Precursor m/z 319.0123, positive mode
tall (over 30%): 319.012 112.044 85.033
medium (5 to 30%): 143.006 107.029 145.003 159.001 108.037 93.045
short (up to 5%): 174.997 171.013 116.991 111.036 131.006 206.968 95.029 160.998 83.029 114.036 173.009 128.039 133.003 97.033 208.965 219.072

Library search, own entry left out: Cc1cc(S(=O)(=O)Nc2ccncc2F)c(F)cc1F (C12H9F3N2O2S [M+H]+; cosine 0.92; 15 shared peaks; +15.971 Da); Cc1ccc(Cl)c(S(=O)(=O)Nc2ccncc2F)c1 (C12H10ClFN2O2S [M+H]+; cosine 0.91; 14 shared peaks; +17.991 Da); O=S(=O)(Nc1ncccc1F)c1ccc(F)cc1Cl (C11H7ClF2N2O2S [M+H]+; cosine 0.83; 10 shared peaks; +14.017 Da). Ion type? [M+H]+. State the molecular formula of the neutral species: C12H9ClF2N2O2S. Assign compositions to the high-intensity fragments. 174.997 C5H4FN2O2S+; 143.006 C7H5ClF+; 108.037 C7H5F+; 107.029 C7H4F+; 93.045 C5H5N2+. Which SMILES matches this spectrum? O=S(=O)(Nc1ccncc1F)c1cc(C)c(F)cc1Cl. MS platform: Bruker timsTOF Pro 2. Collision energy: 20/40/60 eV combined. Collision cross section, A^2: 166.4.
